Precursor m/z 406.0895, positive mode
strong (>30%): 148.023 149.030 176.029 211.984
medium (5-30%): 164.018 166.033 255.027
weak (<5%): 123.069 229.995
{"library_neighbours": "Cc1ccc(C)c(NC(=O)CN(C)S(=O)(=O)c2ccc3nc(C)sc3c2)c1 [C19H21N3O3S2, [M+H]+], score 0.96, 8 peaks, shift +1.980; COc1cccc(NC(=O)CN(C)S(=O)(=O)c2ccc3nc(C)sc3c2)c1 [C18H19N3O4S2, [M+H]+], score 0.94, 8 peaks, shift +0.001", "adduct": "[M+H]+", "formula": "C18H19N3O4S2", "fragments": "211.984 C8H6NO2S2+; 149.030 C8H7NS+; 148.023 C8H6NS+", "smiles": "COc1ccc(NC(=O)CN(C)S(=O)(=O)c2ccc3nc(C)sc3c2)cc1", "name": "N-(4-methoxyphenyl)-2-(N-methyl-2-methyl-1,3-benzothiazole-6-sulfonamido)acetamide", "instrument": "Bruker timsTOF Pro 2", "collision_energy": "40 eV", "ccs": "186.8"}
